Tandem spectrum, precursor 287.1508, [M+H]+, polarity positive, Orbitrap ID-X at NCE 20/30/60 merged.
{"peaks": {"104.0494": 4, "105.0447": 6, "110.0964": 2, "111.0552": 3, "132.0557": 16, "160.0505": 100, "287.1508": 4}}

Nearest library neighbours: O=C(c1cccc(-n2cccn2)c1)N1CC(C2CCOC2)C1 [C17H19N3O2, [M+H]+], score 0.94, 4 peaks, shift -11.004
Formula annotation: C15H18N4O2
Degree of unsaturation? 9
Any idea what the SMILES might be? CC1(C)OCC2CC21NC(=O)c1cnn2ccc(N)cc12
